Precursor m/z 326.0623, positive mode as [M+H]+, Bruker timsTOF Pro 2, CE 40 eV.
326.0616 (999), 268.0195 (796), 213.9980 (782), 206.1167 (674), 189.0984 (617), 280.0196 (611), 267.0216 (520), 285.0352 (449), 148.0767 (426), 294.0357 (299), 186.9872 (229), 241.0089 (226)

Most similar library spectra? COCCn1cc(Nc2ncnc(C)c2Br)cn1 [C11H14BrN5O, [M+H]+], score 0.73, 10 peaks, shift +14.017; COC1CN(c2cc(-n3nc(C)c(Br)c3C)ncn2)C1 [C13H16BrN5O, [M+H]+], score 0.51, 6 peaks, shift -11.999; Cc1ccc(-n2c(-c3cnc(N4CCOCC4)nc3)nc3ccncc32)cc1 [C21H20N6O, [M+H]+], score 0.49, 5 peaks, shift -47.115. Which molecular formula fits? C12H16BrN5O. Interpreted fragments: 294.0357 C11H13BrN5+, 280.0196 C10H11BrN5+, 268.0195 C9H11BrN5+. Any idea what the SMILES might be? c1c(Nc2nc(C)nc(C)c2Br)cnn1CCOC.
